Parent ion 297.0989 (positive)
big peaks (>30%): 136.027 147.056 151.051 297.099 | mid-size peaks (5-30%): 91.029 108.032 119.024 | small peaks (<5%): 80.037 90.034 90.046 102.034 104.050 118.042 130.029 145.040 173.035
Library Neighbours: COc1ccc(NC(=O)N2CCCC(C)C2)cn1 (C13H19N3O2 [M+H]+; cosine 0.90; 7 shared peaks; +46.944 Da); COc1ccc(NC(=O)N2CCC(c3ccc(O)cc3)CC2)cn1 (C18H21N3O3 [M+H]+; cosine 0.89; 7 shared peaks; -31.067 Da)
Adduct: [M+H]+
Neutral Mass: 296.0909
Candidate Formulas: C8H17F4N2O3P (+1.1 ppm), C15H12N4O3 (+2.3 ppm), C14H17ClN2O3 (-3.9 ppm), C11H16F3N2O2P (+5.0 ppm), C12H16N4O3S (-9.1 ppm); 40 CHNOPSFCl formulas within 10 ppm
Formula: C15H12N4O3
Smiles: COc1ccc(NC(=O)c2n[nH]c(=O)c3ccccc23)cn1
Instrument: Bruker timsTOF Pro 2
Collision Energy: stepped 20/40/60 eV
Ccs: 169.6
